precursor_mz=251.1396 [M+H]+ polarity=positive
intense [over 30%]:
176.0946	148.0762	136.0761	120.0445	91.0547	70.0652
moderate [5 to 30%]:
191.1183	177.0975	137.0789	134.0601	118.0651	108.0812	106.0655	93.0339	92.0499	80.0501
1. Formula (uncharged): C13H18N2O3
2. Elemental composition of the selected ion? C13H19N2O3+
3. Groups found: ester; phenol; methoxy; tertiary amine; aniline nitrogen; benzene ring; piperazine
4. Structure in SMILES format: COC(=O)CN1CCN(c2ccccc2O)CC1
5. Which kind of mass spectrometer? Bruker timsTOF Pro 2
6. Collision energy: 40 eV
7. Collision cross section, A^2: 155.7
